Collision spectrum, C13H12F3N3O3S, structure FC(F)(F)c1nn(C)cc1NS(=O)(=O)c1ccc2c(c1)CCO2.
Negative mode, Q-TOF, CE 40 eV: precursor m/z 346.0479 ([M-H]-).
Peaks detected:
119.0502[0.16][C8H7O-]  164.0445[0.11][C5H5F3N3-]  183.0126[1.00][C8H7O3S-]  267.0619[0.04]  331.0243[0.40][C12H8F3N3O3S-]  346.0470[0.36][C13H11F3N3O3S-]
